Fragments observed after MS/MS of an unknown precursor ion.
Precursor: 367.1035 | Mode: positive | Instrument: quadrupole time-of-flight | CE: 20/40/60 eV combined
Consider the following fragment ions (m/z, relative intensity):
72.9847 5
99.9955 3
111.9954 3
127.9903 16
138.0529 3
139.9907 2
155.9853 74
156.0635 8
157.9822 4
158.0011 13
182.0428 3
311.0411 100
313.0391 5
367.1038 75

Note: [M+H]+ assumed; M = 367.1035 - 1.0073 = 366.0962 Da.
Q: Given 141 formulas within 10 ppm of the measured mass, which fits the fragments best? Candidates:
C15H18ClF3N2O3 +1.1 ppm, 98%
C10H18N6O7S +1.2 ppm, 98%
C9H16F2N10S2 -1.8 ppm, 98%
C11H14N10O3S -2.4 ppm, 98%
Peak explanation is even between C15H18ClF3N2O3 and C10H18N6O7S. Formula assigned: C15H18ClF3N2O3 (+1.1 ppm, RDBE 6).
Fragment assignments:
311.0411 C11H11ClF3N2O3+, loss of butene (C4H8)
156.0635 C5H9F3NO+, loss of C10H10ClNO2
155.9853 C6H3ClNO2+, loss of C9H16F3NO
138.0529 C5H7F3N+, loss of C10H12ClNO3
127.9903 C5H3ClNO+, loss of C10H16F3NO2
These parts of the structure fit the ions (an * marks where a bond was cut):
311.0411 *Oc1ncc(C(=O)N2CCC(O)(C(F)(F)F)C2)cc1Cl
156.0635 *N1CCC(O)(C(F)(F)F)C1
155.9853 *Oc1ncc(C(*)=O)cc1Cl
138.0529 *N1CCC(*)(C(F)(F)F)C1
The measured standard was 1-[5-chloro-6-(2-methylpropoxy)pyridine-3-carbonyl]-3-(trifluoromethyl)pyrrolidin-3-ol (C15H18ClF3N2O3), SMILES O=C(c1cnc(OCC(C)C)c(Cl)c1)N1CCC(O)(C(F)(F)F)C1.
